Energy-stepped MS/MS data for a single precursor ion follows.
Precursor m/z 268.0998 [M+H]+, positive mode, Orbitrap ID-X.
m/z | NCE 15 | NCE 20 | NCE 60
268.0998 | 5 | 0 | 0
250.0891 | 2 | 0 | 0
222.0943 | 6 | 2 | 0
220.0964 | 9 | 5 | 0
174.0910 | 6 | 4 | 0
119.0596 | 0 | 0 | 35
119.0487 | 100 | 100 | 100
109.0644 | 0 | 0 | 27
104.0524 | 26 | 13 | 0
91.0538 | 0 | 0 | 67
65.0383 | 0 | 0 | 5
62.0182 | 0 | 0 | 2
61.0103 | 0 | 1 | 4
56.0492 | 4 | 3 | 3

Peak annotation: 119.0487 C8H7O+, 104.0524 C4H10NS+, 91.0538 C7H7+
What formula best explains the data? C13H17NO3S
Annotated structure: CSCCC(NC(=O)c1ccc(C)cc1)C(=O)O
